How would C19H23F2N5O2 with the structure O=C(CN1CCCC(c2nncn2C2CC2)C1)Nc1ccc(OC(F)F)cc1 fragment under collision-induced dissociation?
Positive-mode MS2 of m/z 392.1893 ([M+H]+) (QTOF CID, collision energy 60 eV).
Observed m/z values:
peakList = [(136.0875, 100), (162.1032, 60), (172.0576, 29), (96.0812, 28), (122.0671, 10), (205.1456, 10), (164.1085, 9), (134.0719, 6), (149.0830, 5), (120.0564, 5), (94.0652, 4)]
Collision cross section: 197.4
